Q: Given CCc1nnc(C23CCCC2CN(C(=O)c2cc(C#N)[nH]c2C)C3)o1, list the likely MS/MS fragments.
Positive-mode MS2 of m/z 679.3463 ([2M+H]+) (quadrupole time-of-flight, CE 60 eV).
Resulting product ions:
208.1453;100 [C11H18N3O+]  133.0404;28 [C7H5N2O+]  234.1243;15 [C12H16N3O2+]  340.1770;7 [C18H22N5O2+]
